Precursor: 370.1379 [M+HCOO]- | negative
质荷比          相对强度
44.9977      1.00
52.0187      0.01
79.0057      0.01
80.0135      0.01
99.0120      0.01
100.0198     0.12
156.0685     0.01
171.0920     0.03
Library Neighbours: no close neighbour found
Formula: C16H18F3N3O
Precursor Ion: C17H19F3N3O3-
Fragments: 171.0920 C11H11N2-
Groups: amide; benzene ring; pyrazole; trifluoromethyl
Smiles: Cn1nccc1-c1ccc(CCNC(=O)CCC(F)(F)F)cc1
Instrument: Orbitrap ID-X
Collision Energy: NCE 60
